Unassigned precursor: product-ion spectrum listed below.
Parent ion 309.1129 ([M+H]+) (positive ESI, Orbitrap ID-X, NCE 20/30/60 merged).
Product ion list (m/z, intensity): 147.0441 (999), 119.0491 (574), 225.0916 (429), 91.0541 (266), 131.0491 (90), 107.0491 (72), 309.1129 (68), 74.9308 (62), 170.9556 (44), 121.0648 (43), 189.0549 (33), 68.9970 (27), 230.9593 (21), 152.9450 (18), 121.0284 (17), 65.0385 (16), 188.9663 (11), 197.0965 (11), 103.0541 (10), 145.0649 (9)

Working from [M+H]+: M = 309.1129 - 1.0073 = 308.1056 Da.
With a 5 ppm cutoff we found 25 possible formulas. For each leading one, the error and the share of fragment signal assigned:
C12H16N6O2S +0.3 ppm, 94%
C16H17FO5 -1.2 ppm, 79%
C7H19F2N4O5P -1.6 ppm, 80%
C19H16O4 +2.5 ppm, 94%
Rather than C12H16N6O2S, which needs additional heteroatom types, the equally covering C19H16O4 is selected (+2.5 ppm, RDBE 12).
Assign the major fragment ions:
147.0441 C9H7O2+, loss of C10H10O2; coumaroyl acylium
131.0491 C9H7O+, loss of C10H10O3
119.0491 C8H7O+, loss of C11H10O3
107.0491 C7H7O+, loss of C12H10O3
91.0541 C7H7+, loss of C12H10O4; benzyl/tropylium
Classification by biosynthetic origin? Shikimates and Phenylpropanoids; Diarylheptanoids; Linear diarylheptanoids
What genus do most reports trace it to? Curcuma
The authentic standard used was Bisdemethoxycurcumin, C19H16O4, SMILES O=C(C=Cc1ccc(O)cc1)CC(=O)C=Cc1ccc(O)cc1.
